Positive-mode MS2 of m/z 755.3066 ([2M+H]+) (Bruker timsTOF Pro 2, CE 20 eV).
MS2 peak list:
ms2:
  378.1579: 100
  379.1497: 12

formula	C20H19N5O3
fragments	378.1579 C20H20N5O3+
